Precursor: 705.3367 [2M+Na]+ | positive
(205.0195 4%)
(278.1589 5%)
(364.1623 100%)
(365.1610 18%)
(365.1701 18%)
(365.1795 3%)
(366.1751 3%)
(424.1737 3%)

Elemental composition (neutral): C19H23N3O3
MS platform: Bruker timsTOF Pro 2
Energy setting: 40 eV
Collision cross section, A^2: 261.8
